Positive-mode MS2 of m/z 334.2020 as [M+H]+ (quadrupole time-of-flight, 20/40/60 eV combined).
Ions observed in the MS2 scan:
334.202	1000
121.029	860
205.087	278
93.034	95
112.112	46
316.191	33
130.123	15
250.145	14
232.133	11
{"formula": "C19H27NO4", "smiles": "CC1(C)CN(C(=O)c2ccc(OC3CCOCC3)cc2)CCC1O"}
